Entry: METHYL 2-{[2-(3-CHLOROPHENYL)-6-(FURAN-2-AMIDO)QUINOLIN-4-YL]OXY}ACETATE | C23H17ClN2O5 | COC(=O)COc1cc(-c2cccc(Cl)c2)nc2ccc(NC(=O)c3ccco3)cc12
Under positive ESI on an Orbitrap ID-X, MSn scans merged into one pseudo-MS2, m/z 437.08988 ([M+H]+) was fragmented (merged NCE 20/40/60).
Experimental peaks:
strong (>30%): 95.01252 [C5H3O2+] 437.08950 [C23H18ClN2O5+]
medium (5-30%): 243.04450 271.03943 [C18H7O3+] 297.04214 [C16H10ClN2O2+] 307.06325 308.07115 310.05016 [C20H8NO3+] 321.04230 [C18H10ClN2O2+] 335.05786 [C19H12ClN2O2+]
weak (<5%): 180.08069 208.07569 238.04170 [C15H9ClN+] 265.05257 [C16H10ClN2+] 279.06832
